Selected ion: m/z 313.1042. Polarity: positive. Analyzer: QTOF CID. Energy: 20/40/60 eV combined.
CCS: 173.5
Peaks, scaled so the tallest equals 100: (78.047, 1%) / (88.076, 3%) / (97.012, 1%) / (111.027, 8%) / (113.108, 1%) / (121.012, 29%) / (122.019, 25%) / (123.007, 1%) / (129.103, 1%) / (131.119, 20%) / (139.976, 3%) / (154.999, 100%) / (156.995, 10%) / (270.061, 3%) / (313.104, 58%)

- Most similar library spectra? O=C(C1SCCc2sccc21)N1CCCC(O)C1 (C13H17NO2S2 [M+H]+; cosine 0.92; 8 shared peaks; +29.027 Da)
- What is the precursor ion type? [M+H]+
- Proposed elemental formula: C14H20N2O2S2
- Fragmentation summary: 154.999 C7H7S2+; 139.976 C6H4S2+; 131.119 C6H15N2O+; 122.019 C7H6S+; 121.012 C7H5S+; 111.027 C6H7S+
- Please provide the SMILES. O=C(C1SCCc2sccc21)N1CCN(CCO)CC1
